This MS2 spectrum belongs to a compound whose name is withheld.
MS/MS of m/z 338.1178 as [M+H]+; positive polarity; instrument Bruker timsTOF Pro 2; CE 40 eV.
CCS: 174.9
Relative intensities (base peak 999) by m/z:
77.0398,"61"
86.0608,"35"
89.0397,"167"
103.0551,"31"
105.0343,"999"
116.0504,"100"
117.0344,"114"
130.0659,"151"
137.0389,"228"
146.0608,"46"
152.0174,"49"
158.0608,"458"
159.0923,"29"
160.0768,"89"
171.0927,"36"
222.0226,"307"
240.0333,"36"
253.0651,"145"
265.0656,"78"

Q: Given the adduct [M+H]+, what is the neutral mass? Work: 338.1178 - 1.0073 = 337.1105 Da.
69 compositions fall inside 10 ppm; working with C15H19N3O4S (+2.7 ppm; RDBE 8).
My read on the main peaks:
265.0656 C12H13N2O3S+, loss of C3H7NO
253.0651 C11H13N2O3S+, loss of C4H7NO
222.0226 C10H8NO3S+, loss of C5H12N2O
160.0768 C10H10NO+, loss of C5H10N2O3S
158.0608 C10H8NO+, loss of C5H12N2O3S
130.0659 C9H8N+, loss of C6H12N2O4S
116.0504 C8H6N+, loss of C7H14N2O4S
The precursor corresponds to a C15H19N3O4S species with structure CNC(=O)CCN(C)S(=O)(=O)c1nc(C)oc1-c1ccccc1.
